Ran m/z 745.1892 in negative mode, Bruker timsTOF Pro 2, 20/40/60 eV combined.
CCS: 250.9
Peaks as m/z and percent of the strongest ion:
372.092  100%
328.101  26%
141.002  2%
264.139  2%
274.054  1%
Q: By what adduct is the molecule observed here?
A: [2M-H]-
Q: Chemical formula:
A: C19H19NO5S
Q: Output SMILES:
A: O=C(O)C1CCN(C(=O)c2cccc(CS(=O)(=O)c3ccccc3)c2)C1
